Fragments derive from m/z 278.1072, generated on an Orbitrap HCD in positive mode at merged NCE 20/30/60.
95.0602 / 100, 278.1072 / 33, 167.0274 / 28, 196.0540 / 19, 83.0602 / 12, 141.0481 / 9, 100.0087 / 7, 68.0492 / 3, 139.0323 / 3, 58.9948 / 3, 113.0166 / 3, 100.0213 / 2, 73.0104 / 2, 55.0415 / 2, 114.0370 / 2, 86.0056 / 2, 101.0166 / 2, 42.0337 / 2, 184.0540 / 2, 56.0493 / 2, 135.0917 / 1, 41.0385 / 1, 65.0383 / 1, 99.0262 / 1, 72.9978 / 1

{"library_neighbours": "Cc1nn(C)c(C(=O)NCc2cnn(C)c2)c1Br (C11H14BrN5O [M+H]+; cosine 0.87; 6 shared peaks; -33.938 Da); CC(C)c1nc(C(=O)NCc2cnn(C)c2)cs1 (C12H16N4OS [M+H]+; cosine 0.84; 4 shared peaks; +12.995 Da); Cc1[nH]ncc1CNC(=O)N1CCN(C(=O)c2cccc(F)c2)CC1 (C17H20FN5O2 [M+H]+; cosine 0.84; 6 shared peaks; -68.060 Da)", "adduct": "[M+H]+", "formula": "C12H15N5OS", "fragments": "196.0540 C8H10N3OS+, 167.0274 C7H7N2OS+, 141.0481 C6H9N2S+, 100.0087 C3H4N2S+, 95.0602 C5H7N2+, 83.0602 C4H7N2+", "smiles": "Cn1nccc1CNC(=O)c1cnc(NC2CC2)s1"}
